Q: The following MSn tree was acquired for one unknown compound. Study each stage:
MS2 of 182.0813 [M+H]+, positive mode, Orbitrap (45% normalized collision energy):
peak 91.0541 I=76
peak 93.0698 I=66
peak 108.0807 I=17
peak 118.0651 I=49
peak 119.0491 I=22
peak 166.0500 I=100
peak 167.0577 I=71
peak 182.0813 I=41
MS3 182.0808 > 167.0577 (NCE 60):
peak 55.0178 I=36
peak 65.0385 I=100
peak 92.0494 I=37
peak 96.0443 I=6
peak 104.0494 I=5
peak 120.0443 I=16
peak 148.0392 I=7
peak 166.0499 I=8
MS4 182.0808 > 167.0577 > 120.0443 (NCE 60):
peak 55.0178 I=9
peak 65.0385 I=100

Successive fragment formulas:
C9H12NO3+ -(CH3)-> C8H9NO3+ -(CH3O2)-> C7H6NO+
- Predicted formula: C9H11NO3
- Resolved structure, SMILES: CC(C)c1cc(C(=O)O)cc(=O)[nH]1
